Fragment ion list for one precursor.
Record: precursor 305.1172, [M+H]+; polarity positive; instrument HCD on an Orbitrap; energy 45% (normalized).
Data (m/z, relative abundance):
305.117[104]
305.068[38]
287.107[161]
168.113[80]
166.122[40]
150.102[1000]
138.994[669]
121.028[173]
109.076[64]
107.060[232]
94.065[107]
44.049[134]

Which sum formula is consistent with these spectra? C15H17ClN4O. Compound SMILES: Cc1cc(N(C)C)nc(CNC(=O)c2cccc(Cl)c2)n1.
